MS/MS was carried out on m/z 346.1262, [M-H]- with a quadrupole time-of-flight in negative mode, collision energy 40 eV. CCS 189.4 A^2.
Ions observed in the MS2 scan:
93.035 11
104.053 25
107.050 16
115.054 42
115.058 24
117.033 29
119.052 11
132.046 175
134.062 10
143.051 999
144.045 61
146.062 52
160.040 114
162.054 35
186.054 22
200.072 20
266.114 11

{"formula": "C19H19F2NO3", "groups": "amide; alcohol; benzene ring", "smiles": "O=C(NCc1cccc(CO)c1)C1Cc2ccccc2OC1C(F)F"}
